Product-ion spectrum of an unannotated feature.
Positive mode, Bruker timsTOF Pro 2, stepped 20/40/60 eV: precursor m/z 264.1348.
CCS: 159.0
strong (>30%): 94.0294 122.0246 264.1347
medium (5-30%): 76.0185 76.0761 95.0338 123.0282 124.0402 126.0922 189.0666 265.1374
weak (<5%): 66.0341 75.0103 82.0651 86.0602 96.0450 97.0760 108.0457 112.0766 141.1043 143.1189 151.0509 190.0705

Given [M+H]+, one obtains M = 264.1348 - 1.0073 = 263.1275 Da.
Candidates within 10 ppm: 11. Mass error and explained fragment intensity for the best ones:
C13H17N3O3 +2.0 ppm, 78%
C8H18ClN7O +5.3 ppm, 15%
C7H18N7O2P +5.9 ppm, 44%
The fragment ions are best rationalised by C13H17N3O3 (delta +2.0 ppm, RDBE 7).
Can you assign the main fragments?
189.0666 C10H9N2O2+, loss of C3H9NO
126.0922 C7H12NO+, loss of C6H6N2O2
124.0402 C6H6NO2+, loss of C7H12N2O
122.0246 C6H4NO2+, loss of C7H14N2O
112.0766 C6H10NO+, loss of C7H8N2O2
94.0294 C5H4NO+, loss of C8H14N2O2
76.0761 C3H10NO+, loss of C10H8N2O2
76.0185 C5H2N+, loss of C8H16N2O3
The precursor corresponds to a C13H17N3O3 species with structure CN1CCOC2CN(C(=O)c3cncc(O)c3)CC21.
